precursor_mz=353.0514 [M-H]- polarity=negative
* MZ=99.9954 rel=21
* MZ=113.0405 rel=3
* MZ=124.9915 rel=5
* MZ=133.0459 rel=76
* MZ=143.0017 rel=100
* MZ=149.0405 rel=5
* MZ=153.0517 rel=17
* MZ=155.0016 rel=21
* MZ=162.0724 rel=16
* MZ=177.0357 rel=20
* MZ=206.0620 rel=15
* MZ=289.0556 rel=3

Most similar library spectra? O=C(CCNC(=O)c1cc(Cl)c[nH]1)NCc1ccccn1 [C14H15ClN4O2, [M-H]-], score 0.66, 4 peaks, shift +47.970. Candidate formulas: C15H14O10 (-0.1 ppm), C16H13ClF2N2O3 (+1.1 ppm), C11H14Cl2F2N6O (+3.5 ppm); 146 CHNOPSFCl formulas within 10 ppm. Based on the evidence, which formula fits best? C16H13ClF2N2O3. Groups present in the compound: carboxylic acid; amide; benzene ring; pyrrolidine; aryl fluoride; aryl chloride. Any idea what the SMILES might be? O=C(O)C1CN(C(=O)c2cc(Cl)c[nH]2)CC1c1ccc(F)cc1F. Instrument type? Bruker timsTOF Pro 2. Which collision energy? 40 eV. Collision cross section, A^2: 176.4.
